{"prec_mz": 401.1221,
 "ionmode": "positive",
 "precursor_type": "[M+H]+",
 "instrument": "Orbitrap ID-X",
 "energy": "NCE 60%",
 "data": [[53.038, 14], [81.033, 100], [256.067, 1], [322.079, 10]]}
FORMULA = C20H15F3N4O2
SMILES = n12nc(C(=O)NCc3ccco3)cc1nc(-c1ccc(C)cc1)cc2C(F)(F)F
